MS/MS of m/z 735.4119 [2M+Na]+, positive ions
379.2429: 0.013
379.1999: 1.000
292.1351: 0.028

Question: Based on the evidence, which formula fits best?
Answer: C21H28N2O3
Question: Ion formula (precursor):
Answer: C42H56N4NaO6+
Question: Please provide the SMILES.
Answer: COc1ccc(CN2CCCC(O)(CC(=O)N(C)C)C2)c2ccccc12
Question: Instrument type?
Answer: Bruker timsTOF Pro 2
Question: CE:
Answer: 20/40/60 eV combined
Question: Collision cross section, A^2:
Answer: 256.2
